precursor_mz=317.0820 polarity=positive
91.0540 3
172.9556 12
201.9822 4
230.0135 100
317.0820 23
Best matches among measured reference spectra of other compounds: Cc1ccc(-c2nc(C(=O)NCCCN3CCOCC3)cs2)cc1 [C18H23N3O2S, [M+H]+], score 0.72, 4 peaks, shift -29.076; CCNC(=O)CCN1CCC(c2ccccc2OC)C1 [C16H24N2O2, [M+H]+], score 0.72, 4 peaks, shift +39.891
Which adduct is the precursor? [M+H]+
What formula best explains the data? C14H18Cl2N2O2
Predicted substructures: amide; tertiary amine; benzene ring; morpholine; aryl chloride
SMILES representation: O=C(NCCCN1CCOCC1)c1cc(Cl)ccc1Cl
Instrument: Orbitrap ID-X
CE: NCE 30
